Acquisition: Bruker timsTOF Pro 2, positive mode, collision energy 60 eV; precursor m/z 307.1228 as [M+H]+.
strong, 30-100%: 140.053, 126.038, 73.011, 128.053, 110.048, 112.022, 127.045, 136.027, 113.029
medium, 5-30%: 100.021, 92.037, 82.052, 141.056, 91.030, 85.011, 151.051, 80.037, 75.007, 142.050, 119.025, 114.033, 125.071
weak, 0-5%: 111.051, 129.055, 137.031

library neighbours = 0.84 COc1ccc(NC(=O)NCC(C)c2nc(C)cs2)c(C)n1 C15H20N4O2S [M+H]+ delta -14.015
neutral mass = 306.1150
formula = C14H18N4O2S
fragments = 140.053 C7H10NS+, 136.027 C6H4N2O2+, 128.053 C6H10NS+, 126.038 C6H8NS+, 113.029 C5H7NS+, 112.022 C5H6NS+, 110.048 C5H6N2O+, 100.021 C4H6NS+
smiles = O(C)c1ncccc1NC(=O)NCC(C)c1ncc(C)s1
